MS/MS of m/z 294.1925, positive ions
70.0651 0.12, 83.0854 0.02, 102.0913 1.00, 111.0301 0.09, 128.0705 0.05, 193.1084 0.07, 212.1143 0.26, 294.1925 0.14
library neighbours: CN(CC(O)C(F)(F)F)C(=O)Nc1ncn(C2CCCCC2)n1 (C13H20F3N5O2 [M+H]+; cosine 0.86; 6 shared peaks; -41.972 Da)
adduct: [M+H]+
formula: C14H23N5O2
precursor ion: C14H24N5O2+
fragments: 212.1143 C8H14N5O2+, 102.0913 C5H12NO+, 70.0651 C4H8N+
diagnostic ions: 70.0651 = pyrrolinium (proline/pyrrolidine immonium)
smiles: COC1CCN(C(=O)Nc2ncn(C3CCCCC3)n2)C1
instrument: Orbitrap ID-X
collision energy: NCE 30
